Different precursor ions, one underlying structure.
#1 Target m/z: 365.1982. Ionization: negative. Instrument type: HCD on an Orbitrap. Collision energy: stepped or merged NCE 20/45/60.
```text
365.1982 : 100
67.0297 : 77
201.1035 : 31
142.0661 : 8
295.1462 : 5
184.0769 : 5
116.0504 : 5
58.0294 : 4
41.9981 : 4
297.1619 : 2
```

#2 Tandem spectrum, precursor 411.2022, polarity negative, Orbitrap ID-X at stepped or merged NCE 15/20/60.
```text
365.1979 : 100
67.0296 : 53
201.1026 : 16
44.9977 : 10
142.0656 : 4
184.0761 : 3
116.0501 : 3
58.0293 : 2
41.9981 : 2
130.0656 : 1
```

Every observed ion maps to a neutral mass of 366.2055 from 365.1982 as [M-H]-; 366.2040 from 411.2022 as [M+HCOO]-.
Question: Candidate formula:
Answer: C21H26N4O2
Question: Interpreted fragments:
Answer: from the [M+HCOO]- precursor, 365.1979 C21H25N4O2-; 201.1026 C12H13N2O-; 184.0761 C12H10NO-; 142.0656 C10H8N-; 67.0296 C3H3N2-
Question: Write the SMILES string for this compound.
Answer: O=C(CCCc1c[nH]c2ccccc12)NC1CC(Cn2ccnc2)CC1O
